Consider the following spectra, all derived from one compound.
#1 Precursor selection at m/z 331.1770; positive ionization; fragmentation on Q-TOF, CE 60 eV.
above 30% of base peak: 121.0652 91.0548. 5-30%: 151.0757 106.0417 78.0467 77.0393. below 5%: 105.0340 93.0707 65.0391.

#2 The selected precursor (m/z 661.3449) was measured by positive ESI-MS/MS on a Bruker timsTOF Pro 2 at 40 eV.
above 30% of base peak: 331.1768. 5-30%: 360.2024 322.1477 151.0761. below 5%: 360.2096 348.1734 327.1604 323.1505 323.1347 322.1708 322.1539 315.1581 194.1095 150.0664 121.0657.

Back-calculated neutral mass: 330.1697 from 331.1770 as [M+H]+; 330.1688 from 661.3449 as [2M+H]+.
Formula	C17H22N4O3
Fragments	from the [M+H]+ precursor, 151.0757 C9H11O2+, 121.0652 C8H9O+, 91.0548 C7H7+, 78.0467 C6H6+, 77.0393 C6H5+
Smiles	COc1ccc(CN(C)C(=O)C2CCc3nncn3C2)c(OC)c1
Name	N-[(2,4-dimethoxyphenyl)methyl]-N-methyl-5H,6H,7H,8H-[1,2,4]triazolo[4,3-a]pyridine-6-carboxamide
